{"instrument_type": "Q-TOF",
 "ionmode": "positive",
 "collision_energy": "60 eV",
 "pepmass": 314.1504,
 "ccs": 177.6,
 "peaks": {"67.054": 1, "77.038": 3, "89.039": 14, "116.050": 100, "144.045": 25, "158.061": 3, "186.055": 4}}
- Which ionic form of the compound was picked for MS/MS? [M+H]+
- Formula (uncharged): C17H19N3O3
- Molecular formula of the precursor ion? C17H20N3O3+
- Major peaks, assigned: 186.055 C11H8NO2+, 158.061 C10H8NO+, 144.045 C9H6NO+, 116.050 C8H6N+
- SMILES: Cc1oc(-c2ccccc2)nc1C(=O)NC1CCC(C(N)=O)C1
